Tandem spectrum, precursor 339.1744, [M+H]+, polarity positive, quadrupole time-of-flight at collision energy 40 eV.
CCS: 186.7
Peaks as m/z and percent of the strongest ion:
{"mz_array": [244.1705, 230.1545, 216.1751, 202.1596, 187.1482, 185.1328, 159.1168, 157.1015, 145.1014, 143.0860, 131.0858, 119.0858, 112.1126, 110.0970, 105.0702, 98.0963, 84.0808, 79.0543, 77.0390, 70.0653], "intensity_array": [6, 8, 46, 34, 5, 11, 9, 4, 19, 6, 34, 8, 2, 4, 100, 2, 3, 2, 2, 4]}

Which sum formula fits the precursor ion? C17H27N2O3S+
Give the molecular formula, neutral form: C17H26N2O3S
Annotated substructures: amide; sulfonamide; benzene ring; piperidine
Output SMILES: CNS(=O)(=O)CC(=O)N1CCC(CCc2ccc(C)cc2)CC1
Identify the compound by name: N-methyl-2-{4-[2-(4-methylphenyl)ethyl]piperidin-1-yl}-2-oxoethane-1-sulfonamide
